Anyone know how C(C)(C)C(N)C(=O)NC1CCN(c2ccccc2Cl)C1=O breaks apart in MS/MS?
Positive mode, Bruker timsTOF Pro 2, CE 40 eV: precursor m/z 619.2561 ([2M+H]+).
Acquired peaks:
High	211.0640 [C10H12ClN2O+]
Mid	72.0816 [C4H10N+]	265.1106 [C14H18ClN2O+]	310.1321 [C15H21ClN3O2+]
Low	140.0287
